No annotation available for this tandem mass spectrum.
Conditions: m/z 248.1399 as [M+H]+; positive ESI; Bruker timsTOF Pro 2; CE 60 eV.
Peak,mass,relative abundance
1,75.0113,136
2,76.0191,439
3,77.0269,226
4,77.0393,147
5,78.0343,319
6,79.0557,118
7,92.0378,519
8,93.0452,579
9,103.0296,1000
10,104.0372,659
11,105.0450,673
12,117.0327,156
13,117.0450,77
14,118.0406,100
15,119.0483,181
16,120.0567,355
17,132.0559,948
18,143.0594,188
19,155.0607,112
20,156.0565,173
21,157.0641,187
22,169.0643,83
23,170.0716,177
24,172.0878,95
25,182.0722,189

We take [M+H]+, so the intact neutral weighs 248.1399 - 1.0073 = 247.1326 Da.
Formula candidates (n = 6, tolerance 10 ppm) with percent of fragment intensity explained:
C13H17N3O2 +2.2 ppm, 91%
C11H22NO3P -4.5 ppm, 20%
C12H22ClNO2 -5.2 ppm, 12%
C8H17F4N3O +7.5 ppm, 6%
Most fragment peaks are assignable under C13H17N3O2, so it is kept (+2.2 ppm, RDBE 7).
Here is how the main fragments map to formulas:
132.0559 C7H6N3+, loss of C6H12O2
105.0450 C6H5N2+, loss of C7H13NO2
104.0372 C6H4N2+, loss of C7H14NO2
103.0296 C6H3N2+, loss of C7H15NO2
93.0452 C5H5N2+, loss of C8H13NO2
Observed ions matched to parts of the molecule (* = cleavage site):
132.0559 *CNc1ccc(C#N)nc1
105.0450 *c1ccc(C#N)nc1
104.0372 *c1ccc(C#N)nc1
103.0296 *c1ccc(C#N)nc1
It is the C13H17N3O2 compound drawn as c1nc(C#N)ccc1NCC(CO)C1CCOC1.
